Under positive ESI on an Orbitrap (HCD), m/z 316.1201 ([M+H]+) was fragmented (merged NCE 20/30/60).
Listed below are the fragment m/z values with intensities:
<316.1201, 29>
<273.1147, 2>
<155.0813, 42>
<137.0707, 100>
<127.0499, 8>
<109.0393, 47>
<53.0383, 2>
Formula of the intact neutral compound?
C15H14FN5O2
Functional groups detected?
amide, benzene ring, pyrazole, aryl fluoride
Elucidated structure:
CCn1nc(C(=O)Nc2nnc(-c3ccc(F)cc3)o2)cc1C
